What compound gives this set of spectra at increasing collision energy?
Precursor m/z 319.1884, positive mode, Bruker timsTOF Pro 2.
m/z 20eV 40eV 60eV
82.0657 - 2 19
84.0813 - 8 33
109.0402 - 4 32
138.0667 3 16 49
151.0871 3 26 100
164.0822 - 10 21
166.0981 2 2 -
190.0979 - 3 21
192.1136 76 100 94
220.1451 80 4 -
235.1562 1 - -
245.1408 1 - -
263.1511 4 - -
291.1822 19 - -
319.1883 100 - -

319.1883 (C15H23N6O2+) is most intense at low collision energy but is overtaken by 151.0871 (C8H11N2O+) at high collision energy.
Q: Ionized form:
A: [M+H]+
Q: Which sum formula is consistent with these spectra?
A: C15H22N6O2
Q: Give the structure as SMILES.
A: CCOc1cc(N2CCCC(n3cc(CO)nn3)C2)nc(C)n1
